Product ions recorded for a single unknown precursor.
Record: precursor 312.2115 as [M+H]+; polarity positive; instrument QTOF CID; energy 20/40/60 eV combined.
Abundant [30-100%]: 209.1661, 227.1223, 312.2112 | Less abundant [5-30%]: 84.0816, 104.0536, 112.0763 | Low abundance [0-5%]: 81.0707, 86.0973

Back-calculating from [M+H]+, 312.2115 - 1.0073 yields a neutral mass of 311.2042 Da.
14 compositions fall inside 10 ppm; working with C16H29N3OS (+3.5 ppm; RDBE 4).
Going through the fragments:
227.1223 C11H19N2OS+, loss of C5H11N
209.1661 C12H21N2O+, loss of C4H9NS
112.0763 C6H10NO+, loss of C10H20N2S
104.0536 C4H10NS+, loss of C12H20N2O
84.0816 C5H10N+, loss of C11H20N2OS
Annotation: CN(C(=O)NCC1(N2CCSCC2)CCCC1)C1CCC1, C16H29N3OS
